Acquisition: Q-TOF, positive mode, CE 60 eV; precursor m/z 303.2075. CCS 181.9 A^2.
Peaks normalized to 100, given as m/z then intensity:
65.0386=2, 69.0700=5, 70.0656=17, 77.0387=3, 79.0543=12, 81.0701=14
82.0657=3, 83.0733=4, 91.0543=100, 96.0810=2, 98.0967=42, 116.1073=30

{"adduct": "[M+H]+", "formula": "C18H26N2O2", "smiles": "O=C(NC1CCC(c2ccccc2)C1)N1CCCC(CO)C1"}
